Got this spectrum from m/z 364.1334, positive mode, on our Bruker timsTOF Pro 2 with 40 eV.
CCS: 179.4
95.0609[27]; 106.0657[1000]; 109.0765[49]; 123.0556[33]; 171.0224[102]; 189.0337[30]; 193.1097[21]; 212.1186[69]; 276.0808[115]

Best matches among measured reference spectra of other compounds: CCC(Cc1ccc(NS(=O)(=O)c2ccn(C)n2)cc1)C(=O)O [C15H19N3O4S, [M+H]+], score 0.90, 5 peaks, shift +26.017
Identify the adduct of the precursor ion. [M+H]+
Candidate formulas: C13H24ClF2NO6 (+0.3 ppm), C17H21N3O4S (+2.3 ppm), C15H18FN7OS (-4.5 ppm), C17H21F4NOS (-5.2 ppm), C8H20F3N9S2 (+7.2 ppm); 94 CHNOPSFCl formulas within 10 ppm
Top-ranked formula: C17H21N3O4S
Note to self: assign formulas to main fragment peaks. 276.0808 C13H14N3O2S+; 171.0224 C6H7N2O2S+; 109.0765 C6H9N2+; 106.0657 C7H8N+
What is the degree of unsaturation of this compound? 9
Translate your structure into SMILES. CCC(Cc1ccc(NS(=O)(=O)c2cnc3n2CCC3)cc1)C(=O)O
